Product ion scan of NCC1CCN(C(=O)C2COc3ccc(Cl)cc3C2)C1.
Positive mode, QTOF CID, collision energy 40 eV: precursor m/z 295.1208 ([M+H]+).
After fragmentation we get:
167.026;76 (C9H8ClO+), 139.032;100 (C8H8Cl+), 132.058;31, 131.049;10 (C9H7O+), 103.055;40 (C8H7+), 101.108;30 (C5H13N2+), 84.081;46 (C5H10N+), 77.039;5 (C6H5+)
